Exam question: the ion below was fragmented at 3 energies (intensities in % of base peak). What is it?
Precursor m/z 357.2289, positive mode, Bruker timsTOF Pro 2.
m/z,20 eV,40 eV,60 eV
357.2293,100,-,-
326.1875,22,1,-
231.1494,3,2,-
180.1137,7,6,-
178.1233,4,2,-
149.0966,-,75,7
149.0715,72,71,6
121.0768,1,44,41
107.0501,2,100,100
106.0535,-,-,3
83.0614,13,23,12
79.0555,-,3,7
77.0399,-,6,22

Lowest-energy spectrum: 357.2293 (C20H29N4O2+) on top. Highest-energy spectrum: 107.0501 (C7H7O+) on top.
adduct: [M+H]+
fragments: 326.1875 C19H24N3O2+, 149.0966 C10H13O+, 149.0715 C8H9N2O+, 121.0768 C7H9N2+, 107.0501 C7H7O+, 83.0614 C4H7N2+, 77.0399 C6H5+
formula: C20H28N4O2
smiles: CC(C)Oc1cccc(CNCC2CC(=O)N(C)C2c2nccn2C)c1
